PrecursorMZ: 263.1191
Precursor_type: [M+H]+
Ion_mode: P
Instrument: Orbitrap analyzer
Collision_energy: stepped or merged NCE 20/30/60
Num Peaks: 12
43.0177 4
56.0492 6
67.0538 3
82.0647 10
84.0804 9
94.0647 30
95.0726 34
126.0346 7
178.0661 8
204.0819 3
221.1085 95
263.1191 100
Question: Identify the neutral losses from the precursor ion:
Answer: C2H2O (ketene) to 221.1085
Question: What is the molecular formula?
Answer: C14H15FN2O2
Question: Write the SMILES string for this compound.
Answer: CC(=O)N1CCC(c2noc3ccc(F)cc23)CC1
